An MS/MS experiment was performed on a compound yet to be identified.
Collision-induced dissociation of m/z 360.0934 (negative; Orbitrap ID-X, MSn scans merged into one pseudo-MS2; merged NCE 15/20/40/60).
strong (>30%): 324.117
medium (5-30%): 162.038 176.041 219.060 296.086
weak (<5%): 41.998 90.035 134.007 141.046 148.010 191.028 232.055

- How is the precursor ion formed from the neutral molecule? [M+Cl]-
- what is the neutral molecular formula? C18H19N3OS
- What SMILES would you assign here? Cn1c(NCc2ccccc2)nc2sc3c(c2c1=O)CCCC3
